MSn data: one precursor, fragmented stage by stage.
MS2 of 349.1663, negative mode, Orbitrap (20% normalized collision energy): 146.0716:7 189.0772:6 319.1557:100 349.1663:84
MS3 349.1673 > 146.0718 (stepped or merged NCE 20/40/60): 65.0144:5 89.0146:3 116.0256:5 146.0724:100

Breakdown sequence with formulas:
C20H21N4O2- -(C12H13NO2)-> C8H8N3-
- Ionization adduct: [M-H]-
- What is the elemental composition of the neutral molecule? C20H22N4O2
- Annotation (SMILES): Cc1cc(C(=O)N2CCC(CO)(c3ccccc3)C2)c2c(C)[nH]nc2n1
